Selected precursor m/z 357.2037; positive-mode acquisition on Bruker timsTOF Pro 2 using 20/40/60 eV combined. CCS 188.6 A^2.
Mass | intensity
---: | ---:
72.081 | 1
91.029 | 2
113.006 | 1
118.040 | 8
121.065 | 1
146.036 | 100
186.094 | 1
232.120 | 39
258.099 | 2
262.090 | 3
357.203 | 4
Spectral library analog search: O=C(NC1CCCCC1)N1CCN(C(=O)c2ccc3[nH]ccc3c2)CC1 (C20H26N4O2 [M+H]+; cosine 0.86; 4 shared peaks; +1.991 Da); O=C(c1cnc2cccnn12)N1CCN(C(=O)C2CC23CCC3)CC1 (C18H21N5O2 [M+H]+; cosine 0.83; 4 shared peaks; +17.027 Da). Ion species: [M+H]+. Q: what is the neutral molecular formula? C18H24N6O2. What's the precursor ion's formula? C18H25N6O2+. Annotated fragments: 232.120 C11H14N5O+, 146.036 C7H4N3O+, 118.040 C6H4N3+. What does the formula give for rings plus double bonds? 10. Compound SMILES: O=C(NC1CCCCC1)N1CCN(C(=O)c2cnn3cccnc23)CC1. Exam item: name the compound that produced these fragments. N-cyclohexyl-4-{pyrazolo[1,5-a]pyrimidine-3-carbonyl}piperazine-1-carboxamide.
